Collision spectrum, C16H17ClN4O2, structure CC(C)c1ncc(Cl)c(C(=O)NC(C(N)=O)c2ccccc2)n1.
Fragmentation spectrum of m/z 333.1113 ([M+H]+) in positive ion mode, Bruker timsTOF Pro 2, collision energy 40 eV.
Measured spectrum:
85.980 4
106.066 3
112.991 49
155.038 100
182.048 3
183.033 3
288.091 6
Collision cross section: 178.1
